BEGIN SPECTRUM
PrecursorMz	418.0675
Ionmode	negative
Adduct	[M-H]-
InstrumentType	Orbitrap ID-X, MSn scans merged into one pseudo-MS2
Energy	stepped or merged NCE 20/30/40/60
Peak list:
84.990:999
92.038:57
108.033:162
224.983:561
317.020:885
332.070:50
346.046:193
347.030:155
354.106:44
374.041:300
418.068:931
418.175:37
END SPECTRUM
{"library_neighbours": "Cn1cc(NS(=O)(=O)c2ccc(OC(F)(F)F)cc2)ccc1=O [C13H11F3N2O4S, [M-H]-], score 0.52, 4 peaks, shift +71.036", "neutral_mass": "419.0763", "formula": "C16H16F3N3O5S", "smiles": "CC(O)CNC(=O)c1ncc(S(=O)(=O)c2ccc(OC(F)(F)F)cc2)cc1N"}
